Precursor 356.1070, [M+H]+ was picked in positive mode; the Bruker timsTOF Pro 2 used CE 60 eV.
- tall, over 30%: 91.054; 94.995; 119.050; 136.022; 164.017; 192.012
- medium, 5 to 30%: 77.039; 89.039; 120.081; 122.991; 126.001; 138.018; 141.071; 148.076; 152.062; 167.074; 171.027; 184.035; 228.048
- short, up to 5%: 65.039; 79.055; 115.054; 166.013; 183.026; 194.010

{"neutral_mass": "355.0991", "formula": "C18H17N3O3S", "precursor_ion": "C18H18N3O3S+", "name": "5-(2-methyl-1,3-thiazol-4-yl)-N-{[3-(methylcarbamoyl)phenyl]methyl}furan-3-carboxamide", "smiles": "CNC(=O)c1cccc(CNC(=O)c2coc(-c3csc(C)n3)c2)c1"}
